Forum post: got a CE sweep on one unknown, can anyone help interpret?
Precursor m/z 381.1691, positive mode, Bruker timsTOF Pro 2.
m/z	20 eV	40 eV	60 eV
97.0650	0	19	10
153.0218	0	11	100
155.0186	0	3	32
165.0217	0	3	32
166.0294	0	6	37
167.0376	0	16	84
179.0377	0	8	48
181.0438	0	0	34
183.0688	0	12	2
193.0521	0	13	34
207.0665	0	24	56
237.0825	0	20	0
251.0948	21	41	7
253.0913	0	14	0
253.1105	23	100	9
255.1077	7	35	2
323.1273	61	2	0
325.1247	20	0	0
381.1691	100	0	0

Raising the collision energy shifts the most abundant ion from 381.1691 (C18H26ClN4O3+) to 153.0218 (C7H6ClN2+).
ADDUCT	[M+H]+
FRAGMENTS	323.1273 C15H20ClN4O2+, 253.1105 C13H18ClN2O+, 251.0948 C13H16ClN2O+, 193.0521 C10H10ClN2+, 183.0688 C9H12ClN2+, 181.0438 C10H10ClO+, 179.0377 C9H8ClN2+, 167.0376 C8H8ClN2+
FORMULA	C18H25ClN4O3
SMILES	COC(C)c1noc(CNc2cc(Cl)ccc2N2CCC(CO)CC2)n1
